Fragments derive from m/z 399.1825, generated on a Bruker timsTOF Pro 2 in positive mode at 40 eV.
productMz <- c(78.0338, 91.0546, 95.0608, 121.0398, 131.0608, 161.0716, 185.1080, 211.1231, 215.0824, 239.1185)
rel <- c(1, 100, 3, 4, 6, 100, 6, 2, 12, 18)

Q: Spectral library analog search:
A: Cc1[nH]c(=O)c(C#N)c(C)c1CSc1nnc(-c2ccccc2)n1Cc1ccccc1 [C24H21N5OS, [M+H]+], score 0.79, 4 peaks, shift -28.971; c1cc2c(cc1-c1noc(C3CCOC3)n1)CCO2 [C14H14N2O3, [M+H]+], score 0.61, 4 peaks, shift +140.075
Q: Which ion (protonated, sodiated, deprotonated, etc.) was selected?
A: [M+H]+
Q: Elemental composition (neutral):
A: C24H22N4O2
Q: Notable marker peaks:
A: 91.0546 = benzyl/tropylium
Q: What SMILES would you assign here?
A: Cc1cccc2c(=O)n(CCC(=O)N(Cc3ccccc3)c3ccccn3)cnc12
